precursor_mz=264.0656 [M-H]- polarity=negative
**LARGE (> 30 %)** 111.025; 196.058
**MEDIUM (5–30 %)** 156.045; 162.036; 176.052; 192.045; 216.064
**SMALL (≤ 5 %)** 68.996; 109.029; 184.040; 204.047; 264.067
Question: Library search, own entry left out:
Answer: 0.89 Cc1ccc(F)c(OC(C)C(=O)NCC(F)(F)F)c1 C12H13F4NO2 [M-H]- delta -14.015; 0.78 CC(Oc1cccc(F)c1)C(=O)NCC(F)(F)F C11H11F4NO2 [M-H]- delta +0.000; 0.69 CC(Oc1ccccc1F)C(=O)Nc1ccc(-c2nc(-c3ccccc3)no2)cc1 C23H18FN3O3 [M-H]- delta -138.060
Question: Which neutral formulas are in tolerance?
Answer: C11H11F4NO2 (+1.1 ppm), C11H20ClNS2 (+1.2 ppm), C10H17Cl2N3O (-7.5 ppm), C17H9F2N (+9.7 ppm); 27 CHNOPSFCl formulas within 10 ppm
Question: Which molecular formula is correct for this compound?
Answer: C11H11F4NO2
Question: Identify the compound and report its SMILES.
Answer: CC(Oc1ccccc1F)C(=O)NCC(F)(F)F
Question: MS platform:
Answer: Bruker timsTOF Pro 2
Question: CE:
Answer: 20 eV
Question: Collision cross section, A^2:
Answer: 151.5
